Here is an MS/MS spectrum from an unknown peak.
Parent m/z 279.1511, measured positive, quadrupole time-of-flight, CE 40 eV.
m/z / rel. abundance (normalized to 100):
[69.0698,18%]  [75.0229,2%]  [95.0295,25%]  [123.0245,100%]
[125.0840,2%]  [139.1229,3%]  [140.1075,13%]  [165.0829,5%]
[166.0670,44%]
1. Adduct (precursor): [M+H]+
2. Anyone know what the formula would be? C15H19FN2O2
3. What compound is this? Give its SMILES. C=CC(C)(C)C(=O)NCCNC(=O)c1ccc(F)cc1
4. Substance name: N-{2-[(4-fluorophenyl)formamido]ethyl}-2,2-dimethylbut-3-enamide
